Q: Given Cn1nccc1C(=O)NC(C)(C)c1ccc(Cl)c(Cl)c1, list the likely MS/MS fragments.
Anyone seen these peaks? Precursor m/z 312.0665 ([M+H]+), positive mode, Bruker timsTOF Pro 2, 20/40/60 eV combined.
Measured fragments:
strong [above 30% of base peak]: 312.0670; 126.0667; 83.0607. medium [5-30%]: 158.9771; 109.0403. weak [below 5%]: 187.0084; 94.0399.
